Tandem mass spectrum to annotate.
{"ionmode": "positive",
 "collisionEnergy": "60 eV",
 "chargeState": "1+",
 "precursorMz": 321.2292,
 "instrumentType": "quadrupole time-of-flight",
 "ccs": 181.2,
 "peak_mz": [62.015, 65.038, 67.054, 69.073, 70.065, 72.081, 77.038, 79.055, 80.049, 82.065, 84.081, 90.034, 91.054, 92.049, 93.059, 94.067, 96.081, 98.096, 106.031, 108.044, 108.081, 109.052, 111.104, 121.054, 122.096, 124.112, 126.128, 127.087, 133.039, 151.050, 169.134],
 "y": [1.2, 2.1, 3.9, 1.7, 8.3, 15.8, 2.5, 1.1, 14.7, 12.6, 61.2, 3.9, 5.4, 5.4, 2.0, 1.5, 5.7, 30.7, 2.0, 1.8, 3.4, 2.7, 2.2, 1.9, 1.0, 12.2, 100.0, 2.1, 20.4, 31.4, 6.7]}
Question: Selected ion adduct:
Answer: [M+H]+
Question: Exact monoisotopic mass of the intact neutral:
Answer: 320.2212
Question: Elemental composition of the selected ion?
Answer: C17H29N4O2+
Question: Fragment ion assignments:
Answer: 151.050 C7H7N2O2+, 133.039 C7H5N2O+, 126.128 C8H16N+, 98.096 C6H12N+, 84.081 C5H10N+, 82.065 C5H8N+, 80.049 C5H6N+, 72.081 C4H10N+
Question: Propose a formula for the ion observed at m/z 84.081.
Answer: C5H10N+
Question: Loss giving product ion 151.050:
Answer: C10H22N2
Question: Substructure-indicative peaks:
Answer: 84.081 = tetrahydropyridinium (piperidine type)
Question: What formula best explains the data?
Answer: C17H28N4O2
Question: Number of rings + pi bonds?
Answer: 6
Question: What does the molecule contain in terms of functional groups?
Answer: tertiary amine, urea, pyridine, piperidine
Question: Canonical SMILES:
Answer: CCCN1CCC(NC(=O)NCc2ccnc(OCC)c2)CC1
